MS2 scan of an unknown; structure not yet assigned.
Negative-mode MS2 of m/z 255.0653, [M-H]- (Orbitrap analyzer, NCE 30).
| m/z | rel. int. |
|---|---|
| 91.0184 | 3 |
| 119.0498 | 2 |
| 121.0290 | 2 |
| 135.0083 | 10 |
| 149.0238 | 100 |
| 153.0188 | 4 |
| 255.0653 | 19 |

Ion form [M-H]-; neutral M computed as 255.0653 + 1.0073 = 256.0726.
Neutral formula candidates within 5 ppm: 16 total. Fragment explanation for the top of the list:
C9H13N4O3P +0.2 ppm, 97%
C8H9FN6O3 +2.2 ppm, 97%
C13H14F2OS -3.0 ppm, 99%
C15H12O4 -3.8 ppm, 100%
Fragment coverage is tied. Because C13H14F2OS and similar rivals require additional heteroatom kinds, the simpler C15H12O4 is chosen (-3.8 ppm; RDBE 10).
Fragment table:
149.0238 C8H5O3-, loss of C7H6O
135.0083 C7H3O3-, loss of C8H8O
91.0184 C6H3O-, loss of C9H8O3
Parts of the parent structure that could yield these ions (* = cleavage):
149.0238 *COc1cc(O)ccc1C(*)=O
135.0083 *Oc1cc(O)ccc1C(*)=O
91.0184 *c1ccc(O)cc1
The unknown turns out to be dihydrodaidzein; its formula is C15H12O4 and its SMILES is O=C1c2ccc(O)cc2OCC1c1ccc(O)cc1.
Pathway, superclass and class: Shikimates and Phenylpropanoids > Isoflavonoids > Isoflavanones
Detected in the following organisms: Pericopsis mooniana, Glycyrrhiza uralensis
